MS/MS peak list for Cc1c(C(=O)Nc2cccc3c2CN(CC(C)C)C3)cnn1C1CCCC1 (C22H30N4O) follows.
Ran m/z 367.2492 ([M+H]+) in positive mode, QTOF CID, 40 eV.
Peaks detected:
strong (>30%): 177.1026 [C10H13N2O+] 109.0401 [C5H5N2O+] 226.0980 [C13H12N3O+] 214.0979 [C12H12N3O+] 365.2345
medium (5-30%): 132.0448 [C8H6NO+] 367.2503 [C22H31N4O+] 243.1244 [C13H15N4O+] 299.1874 [C17H23N4O+] 282.1609 [C17H20N3O+] 146.0605 [C9H8NO+] 228.1138 [C13H14N3O+] 297.1721 [C17H21N4O+] 311.1870 [C18H23N4O+] 189.1391 [C12H17N2+] 309.1720 [C18H21N4O+]
